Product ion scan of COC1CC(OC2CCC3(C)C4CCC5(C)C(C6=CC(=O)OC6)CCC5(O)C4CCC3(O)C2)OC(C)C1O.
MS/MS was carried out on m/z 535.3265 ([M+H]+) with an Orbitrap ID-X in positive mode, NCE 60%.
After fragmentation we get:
peak_list = {59.0489: 19, 67.0539: 26, 69.0332: 100, 81.0697: 12, 95.0488: 47, 105.0695: 32, 113.0593: 33}
